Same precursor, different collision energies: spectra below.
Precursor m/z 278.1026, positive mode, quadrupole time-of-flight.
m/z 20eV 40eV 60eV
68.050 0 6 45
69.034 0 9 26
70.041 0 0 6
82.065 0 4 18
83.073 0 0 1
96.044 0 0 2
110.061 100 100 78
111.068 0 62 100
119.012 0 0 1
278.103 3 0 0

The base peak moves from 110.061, C6H8NO+, at the lowest energy to 111.068, C6H9NO+, at the highest.
{"adduct": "[M+H]+", "fragments": "111.068 C6H9NO+, 110.061 C6H8NO+, 82.065 C5H8N+, 68.050 C4H6N+", "formula": "C14H15NO5", "smiles": "O(C)c1cc(C(=O)O)ccc1OCc1nc(C)c(C)o1"}
